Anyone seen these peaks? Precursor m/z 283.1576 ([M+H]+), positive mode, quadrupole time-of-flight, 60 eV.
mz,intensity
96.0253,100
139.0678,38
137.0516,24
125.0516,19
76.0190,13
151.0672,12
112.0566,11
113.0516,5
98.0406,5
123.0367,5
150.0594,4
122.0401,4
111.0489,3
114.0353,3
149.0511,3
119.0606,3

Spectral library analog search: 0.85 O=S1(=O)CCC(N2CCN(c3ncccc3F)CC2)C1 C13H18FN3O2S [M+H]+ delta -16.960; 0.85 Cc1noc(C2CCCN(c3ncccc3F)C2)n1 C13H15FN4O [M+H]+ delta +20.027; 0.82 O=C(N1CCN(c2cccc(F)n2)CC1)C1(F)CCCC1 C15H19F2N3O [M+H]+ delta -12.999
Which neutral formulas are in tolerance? C13H22N4OS (-3.9 ppm), C13H19FN4O2 (+4.0 ppm), C12H23FO6 (+8.7 ppm), C16H26S2 (+9.7 ppm), C11H27N2O2PS (-9.8 ppm); 18 CHNOPSFCl formulas within 10 ppm
Formula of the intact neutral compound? C13H19FN4O2
Which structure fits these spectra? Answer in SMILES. n1cc(F)ccc1N1CCOC(CN(C)CC(N)=O)C1
